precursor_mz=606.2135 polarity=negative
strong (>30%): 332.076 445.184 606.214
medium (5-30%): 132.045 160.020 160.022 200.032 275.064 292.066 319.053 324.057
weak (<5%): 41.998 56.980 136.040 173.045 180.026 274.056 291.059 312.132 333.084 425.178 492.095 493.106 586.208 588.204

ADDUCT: [M-H]-
FORMULA: C32H32F3N5O2S
DIAGNOSTIC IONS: 41.998 = cyanate
SMILES: CCN1CCN(Cc2ccc(NC(=O)c3ccc(C)c(NC(=O)c4cncc(-c5cccs5)c4)c3)cc2C(F)(F)F)CC1
NAME: ALW-II-41-27
INSTRUMENT: Orbitrap ID-X, MSn scans merged into one pseudo-MS2
COLLISION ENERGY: NCE 20/40/45/60 merged
